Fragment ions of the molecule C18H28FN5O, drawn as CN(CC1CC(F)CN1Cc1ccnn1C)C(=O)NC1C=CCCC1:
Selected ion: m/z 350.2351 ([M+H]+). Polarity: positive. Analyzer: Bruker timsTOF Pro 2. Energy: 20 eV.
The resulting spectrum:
strong (>30%): 227.1675 350.2363
medium (5-30%): 95.0608 196.1251 270.1736
Ion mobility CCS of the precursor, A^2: 183.5
